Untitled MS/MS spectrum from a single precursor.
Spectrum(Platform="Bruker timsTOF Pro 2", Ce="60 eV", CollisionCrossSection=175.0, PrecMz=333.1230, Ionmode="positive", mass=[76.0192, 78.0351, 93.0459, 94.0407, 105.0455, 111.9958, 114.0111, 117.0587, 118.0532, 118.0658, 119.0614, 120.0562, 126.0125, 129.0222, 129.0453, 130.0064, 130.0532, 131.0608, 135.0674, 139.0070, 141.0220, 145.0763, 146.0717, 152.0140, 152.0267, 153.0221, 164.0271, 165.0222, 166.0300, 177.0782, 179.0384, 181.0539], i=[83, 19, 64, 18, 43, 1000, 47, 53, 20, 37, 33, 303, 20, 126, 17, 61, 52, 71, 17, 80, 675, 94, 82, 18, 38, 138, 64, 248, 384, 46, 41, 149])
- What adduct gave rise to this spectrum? [M+H]+
- Theoretical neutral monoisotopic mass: 332.1152
- What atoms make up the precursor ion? C15H18ClN6O+
- Dominant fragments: 141.0220 C6H6ClN2+; 120.0562 C6H6N3+; 111.9958 C5H3ClN+
- Assign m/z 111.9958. C5H3ClN+
- Interpret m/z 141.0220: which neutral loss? C9H12N4O
- what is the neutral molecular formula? C15H17ClN6O
- IHD? 10
- Functional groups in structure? amide; aniline nitrogen; pyridine; pyrrolidine; aryl chloride
- Molecular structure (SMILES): CNC(=O)c1ccc(NC2CCN(c3ncccc3Cl)C2)nn1
